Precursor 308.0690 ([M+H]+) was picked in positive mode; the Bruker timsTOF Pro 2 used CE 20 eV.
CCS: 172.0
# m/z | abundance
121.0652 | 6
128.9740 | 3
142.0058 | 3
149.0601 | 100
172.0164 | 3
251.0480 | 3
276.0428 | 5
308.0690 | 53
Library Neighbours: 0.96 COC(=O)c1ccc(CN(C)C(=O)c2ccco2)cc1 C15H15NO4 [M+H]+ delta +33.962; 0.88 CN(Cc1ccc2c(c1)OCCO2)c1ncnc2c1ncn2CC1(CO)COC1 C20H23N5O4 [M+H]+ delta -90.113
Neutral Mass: 307.0611
Formula: C15H14ClNO4
Precursor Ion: C15H15ClNO4+
Fragments: 276.0428 C14H11ClNO3+; 149.0601 C9H9O2+; 142.0058 C6H5ClNO+; 128.9740 C5H2ClO2+; 121.0652 C8H9O+
Neutral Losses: CH4O (methanol) to 276.0428
Groups: ester, amide, methoxy, benzene ring, furan, aryl chloride
Smiles: COC(=O)c1ccc(CN(C)C(=O)c2ccc(Cl)o2)cc1
